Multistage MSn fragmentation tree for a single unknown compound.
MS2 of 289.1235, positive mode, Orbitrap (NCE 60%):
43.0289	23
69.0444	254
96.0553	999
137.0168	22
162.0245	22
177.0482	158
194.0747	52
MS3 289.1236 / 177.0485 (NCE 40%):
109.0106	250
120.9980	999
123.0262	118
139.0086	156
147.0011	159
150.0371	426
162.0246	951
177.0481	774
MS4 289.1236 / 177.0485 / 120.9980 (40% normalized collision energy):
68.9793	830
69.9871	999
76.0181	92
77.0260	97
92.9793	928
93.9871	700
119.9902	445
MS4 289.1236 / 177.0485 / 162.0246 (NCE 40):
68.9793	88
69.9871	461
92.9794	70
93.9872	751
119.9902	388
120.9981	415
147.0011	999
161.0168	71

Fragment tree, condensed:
C13H17N6S+, minus C4H8N4 gives C9H9N2S+, minus CH3 gives C8H6N2S+
- Which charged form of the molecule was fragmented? [M+H]+
- what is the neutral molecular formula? C13H16N6S
- Annotation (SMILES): CCc1cc2c(NCc3cnn(C)n3)nc(C)nc2s1
- Library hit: 6-ethyl-2-methyl-N-[(2-methyl-2H-1,2,3-triazol-4-yl)methyl]thieno[2,3-d]pyrimidin-4-amine
